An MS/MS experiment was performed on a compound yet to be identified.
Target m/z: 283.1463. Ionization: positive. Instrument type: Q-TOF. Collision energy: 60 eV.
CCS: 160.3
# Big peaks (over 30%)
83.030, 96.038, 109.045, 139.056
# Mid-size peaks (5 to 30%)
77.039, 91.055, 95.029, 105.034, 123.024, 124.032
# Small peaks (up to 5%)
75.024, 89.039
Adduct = [M+H]+
Neutral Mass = 282.1380
Fragments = 139.056 C8H8FO+, 109.045 C7H6F+, 96.038 C6H5F+
Formula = C14H19FN2O3
Rdbe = 6
Smiles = COc1cccc(CN2CCOC(C)C2C(N)=O)c1F
Name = (2R,3S)-4-[(2-fluoro-3-methoxyphenyl)methyl]-2-methylmorpholine-3-carboxamide
